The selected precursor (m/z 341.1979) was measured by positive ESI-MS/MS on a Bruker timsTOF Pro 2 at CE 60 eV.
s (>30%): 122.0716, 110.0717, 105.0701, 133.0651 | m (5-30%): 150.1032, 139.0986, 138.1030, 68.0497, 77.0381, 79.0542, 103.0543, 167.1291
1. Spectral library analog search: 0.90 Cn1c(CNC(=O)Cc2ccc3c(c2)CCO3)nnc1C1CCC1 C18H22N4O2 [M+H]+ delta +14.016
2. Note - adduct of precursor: [M+H]+
3. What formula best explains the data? C19H24N4O2
4. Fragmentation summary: 150.1032 C8H12N3+; 139.0986 C6H11N4+; 138.1030 C7H12N3+; 133.0651 C9H9O+; 122.0716 C6H8N3+; 110.0717 C5H8N3+; 105.0701 C8H9+; 68.0497 C4H6N+
5. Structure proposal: Cn1c(CNC(=O)CC2CCOc3ccccc32)nnc1C1CCC1
